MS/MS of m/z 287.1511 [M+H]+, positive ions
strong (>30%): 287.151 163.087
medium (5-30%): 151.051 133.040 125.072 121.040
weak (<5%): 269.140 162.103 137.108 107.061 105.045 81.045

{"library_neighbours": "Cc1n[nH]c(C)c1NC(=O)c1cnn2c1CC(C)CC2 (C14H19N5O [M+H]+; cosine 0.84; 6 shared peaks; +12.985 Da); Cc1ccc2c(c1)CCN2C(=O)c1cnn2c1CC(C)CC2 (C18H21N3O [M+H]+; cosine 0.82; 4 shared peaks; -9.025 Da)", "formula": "C15H18N4O2", "fragments": "163.087 C9H11N2O+, 151.051 C7H7N2O2+, 133.040 C7H5N2O+, 125.072 C6H9N2O+, 121.040 C6H5N2O+", "smiles": "Cc1cc(NC(=O)c2cnn3c2CC(C)CC3)c[nH]c1=O", "instrument": "Bruker timsTOF Pro 2", "collision_energy": "20/40/60 eV combined", "ccs": "176.7"}
